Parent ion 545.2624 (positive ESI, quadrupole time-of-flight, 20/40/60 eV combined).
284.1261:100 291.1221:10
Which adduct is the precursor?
[2M+Na]+
Neutral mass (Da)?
261.1365
Proposed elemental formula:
C15H19NO3
